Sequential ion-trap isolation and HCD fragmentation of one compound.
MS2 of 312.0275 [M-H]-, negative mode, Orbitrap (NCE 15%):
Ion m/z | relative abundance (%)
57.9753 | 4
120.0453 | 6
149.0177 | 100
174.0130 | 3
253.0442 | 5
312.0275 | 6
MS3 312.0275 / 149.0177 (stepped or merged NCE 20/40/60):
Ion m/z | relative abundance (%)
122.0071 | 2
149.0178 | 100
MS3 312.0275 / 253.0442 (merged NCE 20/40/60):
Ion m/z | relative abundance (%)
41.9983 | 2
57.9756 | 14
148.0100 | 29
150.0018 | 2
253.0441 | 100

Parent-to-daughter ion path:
C15H10N3OS2-, minus C8H5NOS gives C7H5N2S-
C15H10N3OS2-, minus CHNS gives C14H9N2OS-
Formula: C15H11N3OS2
Smiles: O=C(NC(=S)Nc1nc2ccccc2s1)c1ccccc1
